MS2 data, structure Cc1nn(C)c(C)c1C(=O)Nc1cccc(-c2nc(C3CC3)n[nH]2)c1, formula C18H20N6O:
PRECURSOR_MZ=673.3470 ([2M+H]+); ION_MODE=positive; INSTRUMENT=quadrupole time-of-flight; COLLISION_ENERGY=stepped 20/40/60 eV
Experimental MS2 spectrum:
Abundant (over 30%): 337.178. Less abundant (5 to 30%): 111.092; 137.071.
